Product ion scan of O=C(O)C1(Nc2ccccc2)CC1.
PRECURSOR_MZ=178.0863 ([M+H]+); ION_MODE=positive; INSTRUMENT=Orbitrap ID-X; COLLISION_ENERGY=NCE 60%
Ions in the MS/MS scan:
large (>30%) | 86.0033; 95.0488; 117.0569 [C8H7N+]; 130.0648 [C9H8N+]
medium (5-30%) | 77.0382 [C6H5+]; 91.0539; 93.0570 [C6H7N+]; 105.0695; 115.0539 [C9H7+]; 131.0726 [C9H9N+]; 132.0804 [C9H10N+]
